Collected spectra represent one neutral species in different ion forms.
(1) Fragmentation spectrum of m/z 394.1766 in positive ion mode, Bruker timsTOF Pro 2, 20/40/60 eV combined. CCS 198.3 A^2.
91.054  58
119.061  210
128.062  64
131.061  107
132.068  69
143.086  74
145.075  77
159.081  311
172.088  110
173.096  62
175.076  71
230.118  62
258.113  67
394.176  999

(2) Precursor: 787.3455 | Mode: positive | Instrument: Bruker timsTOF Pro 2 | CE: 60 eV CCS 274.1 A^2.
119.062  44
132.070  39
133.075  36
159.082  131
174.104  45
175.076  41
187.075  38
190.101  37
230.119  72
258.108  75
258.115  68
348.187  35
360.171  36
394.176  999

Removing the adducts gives 393.1693 from 394.1766 as [M+H]+; 393.1691 from 787.3455 as [2M+H]+.
Q: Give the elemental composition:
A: C22H23N3O4
Q: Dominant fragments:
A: from the [2M+H]+ precursor, 230.119 C14H16NO2+, 175.076 C11H11O2+, 174.104 C10H12N3+, 159.082 C11H11O+, 119.062 C7H7N2+
Q: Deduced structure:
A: Cc1ccc2c(CN3CCN(c4ccccc4[N+](=O)[O-])CC3)cc(=O)oc2c1C
Q: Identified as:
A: 7,8-dimethyl-4-{[4-(2-nitrophenyl)piperazin-1-yl]methyl}-2H-chromen-2-one
